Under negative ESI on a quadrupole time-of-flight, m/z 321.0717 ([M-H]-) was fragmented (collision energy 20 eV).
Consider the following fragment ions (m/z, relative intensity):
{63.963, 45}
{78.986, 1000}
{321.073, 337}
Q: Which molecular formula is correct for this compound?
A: C15H15FN2O3S
Q: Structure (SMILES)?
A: CS(=O)(=O)Cc1ccc(NC(=O)Cc2cccnc2)cc1F
